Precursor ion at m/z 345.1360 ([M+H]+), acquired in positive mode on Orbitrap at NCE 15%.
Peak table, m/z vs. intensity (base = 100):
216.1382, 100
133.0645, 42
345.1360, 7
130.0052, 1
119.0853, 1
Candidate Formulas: C19H21ClN2O2 (-1.3 ppm), C13H22F2O8 (+1.3 ppm), C13H21F4N2O2P (+3.0 ppm), C16H22ClFN2O3 (-4.6 ppm); 34 CHNOPSFCl formulas within 5 ppm
Formula: C19H21ClN2O2
Precursor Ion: C19H22ClN2O2+
Smiles: Cc1ccc(C(=O)N2CCC(Oc3ncccc3Cl)CC2)cc1C
